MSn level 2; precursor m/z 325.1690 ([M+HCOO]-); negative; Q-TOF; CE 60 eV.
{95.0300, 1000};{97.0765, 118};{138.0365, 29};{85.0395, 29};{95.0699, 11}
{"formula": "C14H21FN4O", "fragments": "97.0765 C5H9N2-, 95.0300 C6H4F-", "rdbe": "6", "groups": "amide; guanidine; benzene ring; aryl fluoride", "smiles": "CC(C)CNC(N)=NCCNC(=O)c1ccc(F)cc1"}
